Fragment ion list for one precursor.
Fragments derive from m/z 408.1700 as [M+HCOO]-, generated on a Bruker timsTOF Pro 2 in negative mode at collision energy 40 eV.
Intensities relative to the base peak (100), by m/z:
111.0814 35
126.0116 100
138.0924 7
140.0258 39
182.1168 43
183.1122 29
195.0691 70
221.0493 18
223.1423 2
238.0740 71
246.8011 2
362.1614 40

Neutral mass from [M+HCOO]-: 408.1700 - 44.9982 = 363.1718 Da.
Accurate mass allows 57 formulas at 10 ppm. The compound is C19H26ClN3O2 (+1.2 ppm, 8 rings plus double bonds).
Annotated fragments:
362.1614 C19H25ClN3O2-, loss of formic acid from the adduct (CH2O2)
238.0740 C11H13ClN3O-, loss of C9H14O3
195.0691 C10H12ClN2-, loss of C10H15NO4
182.1168 C10H16NO2-, loss of C10H11ClN2O2
126.0116 C6H5ClN-, loss of C14H22N2O4
Rough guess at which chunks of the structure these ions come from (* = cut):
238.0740 *NC(=O)NC1CCN(c2cccc(Cl)c2)C1
195.0691 *NC1CCN(c2cccc(Cl)c2)C1
126.0116 *N(*)c1cccc(Cl)c1
The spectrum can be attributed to 1-[1-(3-chlorophenyl)pyrrolidin-3-yl]-3-{[2-(prop-1-en-2-yl)oxolan-3-yl]methyl}urea, C19H26ClN3O2, C=C(C)C1OCCC1CNC(=O)NC1CCN(c2cccc(Cl)c2)C1.
